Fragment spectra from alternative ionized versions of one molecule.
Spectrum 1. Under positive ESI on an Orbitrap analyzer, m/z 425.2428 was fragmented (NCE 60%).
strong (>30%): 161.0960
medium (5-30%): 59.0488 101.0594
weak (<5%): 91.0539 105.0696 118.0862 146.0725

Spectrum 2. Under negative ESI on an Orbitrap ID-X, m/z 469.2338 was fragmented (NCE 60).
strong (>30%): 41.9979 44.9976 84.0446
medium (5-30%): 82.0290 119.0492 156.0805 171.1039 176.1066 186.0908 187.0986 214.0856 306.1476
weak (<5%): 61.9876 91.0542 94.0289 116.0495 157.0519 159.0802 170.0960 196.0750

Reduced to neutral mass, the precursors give 424.2355 from 425.2428 as [M+H]+, 424.2356 from 469.2338 as [M+HCOO]-.
Formula	C25H32N2O4
Fragments	from the [M+HCOO]- precursor, 186.0908 C12H12NO-, 176.1066 C11H14NO-, 84.0446 C4H6NO-, 44.9976 CHO2-, 41.9979 CNO-
Smiles	COC(=O)CCCNC(=O)C(Cc1ccccc1)NC(=O)c1ccc(C(C)(C)C)cc1
